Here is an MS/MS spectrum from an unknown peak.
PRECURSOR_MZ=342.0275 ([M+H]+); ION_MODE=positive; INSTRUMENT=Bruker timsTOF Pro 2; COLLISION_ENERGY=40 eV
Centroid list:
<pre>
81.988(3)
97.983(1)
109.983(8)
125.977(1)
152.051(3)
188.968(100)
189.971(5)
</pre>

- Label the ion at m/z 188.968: C6H5O3S2+
- Neutral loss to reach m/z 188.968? C8H8FNO
- Give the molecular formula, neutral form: C14H12FNO4S2
- Unsaturation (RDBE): 9
- Can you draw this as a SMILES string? CS(=O)(=O)c1csc(C(=O)N2CCOc3ccc(F)cc32)c1
